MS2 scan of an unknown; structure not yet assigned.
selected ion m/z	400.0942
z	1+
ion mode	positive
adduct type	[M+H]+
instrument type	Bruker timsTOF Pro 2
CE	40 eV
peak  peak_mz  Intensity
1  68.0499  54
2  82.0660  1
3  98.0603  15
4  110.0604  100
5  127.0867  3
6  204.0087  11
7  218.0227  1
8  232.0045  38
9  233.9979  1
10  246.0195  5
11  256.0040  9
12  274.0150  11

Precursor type [M+H]+; M(neutral) = 400.0942 - 1.0073 = 399.0869 Da.
At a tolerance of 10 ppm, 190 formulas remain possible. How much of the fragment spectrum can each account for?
C19H14FN3O6 +0.7 ppm, 100%
C17H16F3N3O3S +1.2 ppm, 99%
C15H13N9O3S +1.8 ppm, 100%
Fragment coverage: C17H16F3N3O3S equals C19H14FN3O6. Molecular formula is C17H16F3N3O3S (+1.2 ppm, RDBE 10).
The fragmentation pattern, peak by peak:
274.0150 C11H7F3NO2S+, loss of C6H10N2O
256.0040 C11H5F3NOS+, loss of C6H12N2O2
246.0195 C10H7F3NOS+, loss of C7H10N2O2
232.0045 C9H5F3NOS+, loss of C8H12N2O2
204.0087 C8H5F3NS+, loss of C9H12N2O3
110.0604 C6H8NO+, loss of C11H9F3N2O2S
98.0603 C5H8NO+, loss of C12H9F3N2O2S
68.0499 C4H6N+, loss of C13H11F3N2O3S
Confirmed: Cc1noc(C)c1CNC(=O)CC1Sc2ccc(C(F)(F)F)cc2NC1=O (C17H16F3N3O3S).
